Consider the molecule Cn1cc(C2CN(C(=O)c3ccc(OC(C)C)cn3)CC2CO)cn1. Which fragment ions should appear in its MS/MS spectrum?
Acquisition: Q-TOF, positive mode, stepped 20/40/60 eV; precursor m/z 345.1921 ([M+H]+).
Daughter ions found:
{345.193 | 1000; 94.030 | 548; 122.024 | 370; 303.146 | 291; 147.092 | 152; 151.051 | 105; 164.072 | 75; 164.119 | 73}
Collision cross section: 190.8
